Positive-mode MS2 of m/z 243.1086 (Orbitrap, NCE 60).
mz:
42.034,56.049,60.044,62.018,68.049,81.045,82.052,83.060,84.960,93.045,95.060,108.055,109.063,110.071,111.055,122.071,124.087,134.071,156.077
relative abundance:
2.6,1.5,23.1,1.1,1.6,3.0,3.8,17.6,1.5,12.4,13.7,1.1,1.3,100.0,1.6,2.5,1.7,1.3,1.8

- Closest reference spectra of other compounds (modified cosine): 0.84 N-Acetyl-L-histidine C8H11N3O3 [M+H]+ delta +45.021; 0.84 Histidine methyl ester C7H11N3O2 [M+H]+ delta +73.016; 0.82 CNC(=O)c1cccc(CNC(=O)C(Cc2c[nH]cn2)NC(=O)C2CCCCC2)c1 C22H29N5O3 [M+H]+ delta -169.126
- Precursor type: [M+H]+
- Formula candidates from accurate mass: C9H14N4O4 (-0.7 ppm), C8H18O8 (+4.8 ppm), C10H15FN4S (+4.9 ppm); 6 CHNOPSFCl formulas within 5 ppm
- Top-ranked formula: C9H14N4O4
- Determine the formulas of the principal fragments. 110.071 C5H8N3+; 95.060 C5H7N2+; 93.045 C5H5N2+; 83.060 C4H7N2+; 60.044 C2H6NO+
- Do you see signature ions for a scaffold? 110.071 = histidine immonium
- Enter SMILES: NC(CO)C(=O)NC(Cc1cnc[nH]1)C(=O)O
- Name: Ser-His
